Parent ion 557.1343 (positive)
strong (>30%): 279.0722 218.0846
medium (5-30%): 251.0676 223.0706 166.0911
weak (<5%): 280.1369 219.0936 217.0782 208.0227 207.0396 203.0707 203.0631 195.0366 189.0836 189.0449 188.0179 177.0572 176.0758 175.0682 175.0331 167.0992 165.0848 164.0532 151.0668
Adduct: [2M+H]+
Formula: C12H11FN4OS
Smiles: c12cc(F)ccc1N(C(=O)c1csnn1)CCN2C
Instrument: Bruker timsTOF Pro 2
Collision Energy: stepped 20/40/60 eV
Ccs: 215.2
